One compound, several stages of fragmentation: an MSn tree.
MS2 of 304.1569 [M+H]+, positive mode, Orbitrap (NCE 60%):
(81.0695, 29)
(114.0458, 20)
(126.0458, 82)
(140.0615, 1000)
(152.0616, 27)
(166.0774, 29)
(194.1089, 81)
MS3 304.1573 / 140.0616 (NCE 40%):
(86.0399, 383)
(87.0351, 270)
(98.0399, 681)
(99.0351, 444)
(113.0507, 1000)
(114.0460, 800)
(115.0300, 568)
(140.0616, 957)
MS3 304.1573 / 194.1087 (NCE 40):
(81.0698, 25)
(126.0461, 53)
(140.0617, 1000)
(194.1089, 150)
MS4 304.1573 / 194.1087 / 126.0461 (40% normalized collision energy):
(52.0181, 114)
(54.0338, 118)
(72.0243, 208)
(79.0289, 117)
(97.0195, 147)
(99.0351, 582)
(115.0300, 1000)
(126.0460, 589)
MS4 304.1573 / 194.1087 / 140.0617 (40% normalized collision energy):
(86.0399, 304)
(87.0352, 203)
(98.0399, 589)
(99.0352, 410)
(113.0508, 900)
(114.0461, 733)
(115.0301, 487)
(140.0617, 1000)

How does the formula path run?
C15H19FN5O+, minus C9H12N2O gives C6H7FN3+
C15H19FN5O+, minus C5H6N2O gives C10H13FN3+, minus C5H8 gives C5H5FN3+
C15H19FN5O+, minus C5H6N2O gives C10H13FN3+, minus C4H6 gives C6H7FN3+
- Chemical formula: C15H18FN5O
- Annotated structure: Cc1cnc(OCC2CCCN(c3ncc(F)cn3)C2)nc1
